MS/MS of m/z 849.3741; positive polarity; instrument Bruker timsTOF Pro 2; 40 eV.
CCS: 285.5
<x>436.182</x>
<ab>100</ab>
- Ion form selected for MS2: [2M+Na]+
- Best-fit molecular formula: C20H26F3N3O3
- What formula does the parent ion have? C40H52F6N6NaO6+
